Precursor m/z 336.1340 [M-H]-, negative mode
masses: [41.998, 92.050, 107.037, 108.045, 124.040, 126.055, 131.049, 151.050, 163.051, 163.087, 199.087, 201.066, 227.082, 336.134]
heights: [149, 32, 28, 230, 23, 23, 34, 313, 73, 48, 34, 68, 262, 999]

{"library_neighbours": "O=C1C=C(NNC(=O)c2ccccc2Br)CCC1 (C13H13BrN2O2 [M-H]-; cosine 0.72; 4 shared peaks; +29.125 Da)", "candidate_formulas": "C12H24FN5OS2 (+1.9 ppm), C11H23N5O5S (-2.1 ppm), C19H19N3O3 (-4.0 ppm), C11H21ClFN7O2 (-4.9 ppm); 25 CHNOPSFCl formulas within 5 ppm", "formula": "C19H19N3O3", "precursor_ion": "C19H18N3O3-", "fragments": "227.082 C13H11N2O2-, 199.087 C12H11N2O-, 163.087 C9H11N2O-, 163.051 C8H7N2O2-, 151.050 C7H7N2O2-, 108.045 C6H6NO-, 92.050 C6H6N-, 41.998 CNO-", "smiles": "Cn1cc(C(=O)NCCc2coc(-c3ccc(C)cc3)n2)ccc1=O", "instrument": "Orbitrap ID-X", "collision_energy": "merged NCE 20/30/60"}
